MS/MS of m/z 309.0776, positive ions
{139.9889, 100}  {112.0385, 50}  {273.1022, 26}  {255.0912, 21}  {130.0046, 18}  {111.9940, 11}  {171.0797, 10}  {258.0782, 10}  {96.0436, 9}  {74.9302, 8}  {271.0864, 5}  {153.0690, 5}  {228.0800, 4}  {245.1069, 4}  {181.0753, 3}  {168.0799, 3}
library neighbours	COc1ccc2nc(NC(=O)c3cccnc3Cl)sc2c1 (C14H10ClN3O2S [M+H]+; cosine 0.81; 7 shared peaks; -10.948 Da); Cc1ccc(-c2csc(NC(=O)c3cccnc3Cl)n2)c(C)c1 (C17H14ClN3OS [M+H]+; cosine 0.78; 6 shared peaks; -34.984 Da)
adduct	[M+H]+
neutral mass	308.0716
candidate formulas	C11H10ClFN8 (+0.7 ppm), C9H14F5N2O2P (-3.2 ppm), C11H18ClN2O4P (+3.4 ppm), C18H13ClN2O (-4.3 ppm); 34 CHNOPSFCl formulas within 5 ppm
formula	C18H13ClN2O
fragments	273.1022 C18H13N2O+; 258.0782 C17H10N2O+; 255.0912 C18H11N2+; 139.9889 C6H3ClNO+; 111.9940 C5H3ClN+
groups	amide; benzene ring; pyridine; aryl chloride
smiles	O=C(Nc1ccc2c3c(cccc13)CC2)c1cccnc1Cl
instrument	Orbitrap ID-X
collision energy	NCE 60
